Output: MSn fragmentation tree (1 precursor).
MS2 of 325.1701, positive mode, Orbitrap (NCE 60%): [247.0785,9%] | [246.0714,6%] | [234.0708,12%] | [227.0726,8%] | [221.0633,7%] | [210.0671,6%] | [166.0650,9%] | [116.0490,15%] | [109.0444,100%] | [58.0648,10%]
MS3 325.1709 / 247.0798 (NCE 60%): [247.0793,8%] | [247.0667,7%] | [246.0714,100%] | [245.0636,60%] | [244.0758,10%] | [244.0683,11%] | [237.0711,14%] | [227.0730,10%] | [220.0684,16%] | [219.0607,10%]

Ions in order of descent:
C20H22FN2O+, minus C3H12NO gives C17H10FN+
{"adduct": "[M+H]+", "formula": "C20H21FN2O", "name": "Escitalopram", "smiles": "CN(C)CCCC1(c2ccc(F)cc2)OCc2cc(C#N)ccc21"}
